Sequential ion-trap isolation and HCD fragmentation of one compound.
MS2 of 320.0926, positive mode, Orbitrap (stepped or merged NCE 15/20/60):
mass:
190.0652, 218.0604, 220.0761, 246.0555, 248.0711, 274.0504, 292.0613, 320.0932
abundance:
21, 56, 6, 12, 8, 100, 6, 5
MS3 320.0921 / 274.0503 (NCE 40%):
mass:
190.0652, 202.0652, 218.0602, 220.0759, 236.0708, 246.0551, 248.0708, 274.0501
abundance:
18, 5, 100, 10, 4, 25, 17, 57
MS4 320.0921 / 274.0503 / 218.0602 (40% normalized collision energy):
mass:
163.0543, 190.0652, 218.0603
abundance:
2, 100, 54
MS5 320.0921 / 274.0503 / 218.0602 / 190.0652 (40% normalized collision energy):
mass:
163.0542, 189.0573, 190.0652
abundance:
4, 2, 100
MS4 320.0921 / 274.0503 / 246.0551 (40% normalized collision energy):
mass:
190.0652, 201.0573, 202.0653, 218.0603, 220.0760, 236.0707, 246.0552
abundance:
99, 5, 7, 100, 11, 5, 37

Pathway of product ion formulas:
C19H14NO4+, minus C2H6O gives C17H8NO3+, minus C2O2 gives C15H8NO+, minus CO gives C14H8N+
C19H14NO4+, minus C2H6O gives C17H8NO3+, minus CO gives C16H8NO2+
{"adduct": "[M+H]+", "formula": "C19H13NO4", "smiles": "CCOC(=O)c1c2c3c(cccc3[nH]c1=O)C(=O)c1ccccc1-2", "name": "NQDI-1"}
